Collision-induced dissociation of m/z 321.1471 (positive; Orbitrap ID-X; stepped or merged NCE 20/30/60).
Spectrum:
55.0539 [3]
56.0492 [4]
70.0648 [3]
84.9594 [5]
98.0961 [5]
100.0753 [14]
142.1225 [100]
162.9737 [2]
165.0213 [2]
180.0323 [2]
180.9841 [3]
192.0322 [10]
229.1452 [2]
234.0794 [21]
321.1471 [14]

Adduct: [M+H]+
Neutral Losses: C4H9NO (morpholine) to 234.0794
Formula: C16H21ClN4O
Groups: tertiary amine, aniline nitrogen, benzene ring, morpholine, pyrimidine, aryl chloride
Smiles: Clc1ccc2c(NCCCCN3CCOCC3)ncnc2c1
